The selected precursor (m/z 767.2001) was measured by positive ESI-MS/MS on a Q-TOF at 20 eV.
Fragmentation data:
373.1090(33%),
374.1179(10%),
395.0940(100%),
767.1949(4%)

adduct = [2M+Na]+
formula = C15H15F3N4O4
